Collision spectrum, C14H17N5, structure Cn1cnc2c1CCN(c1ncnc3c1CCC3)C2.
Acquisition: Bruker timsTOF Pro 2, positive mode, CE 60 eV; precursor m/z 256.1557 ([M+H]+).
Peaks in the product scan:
mz, rel_int, annotation
121.0764, 100, C7H9N2+
94.0654, 63, C6H8N+
148.0873, 38, C8H10N3+
80.0497, 34, C5H6N+
119.0605, 22, C7H7N2+
92.0497, 19, C6H6N+
109.0764, 14, C6H9N2+
67.0544, 12, 
Collision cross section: 160.9
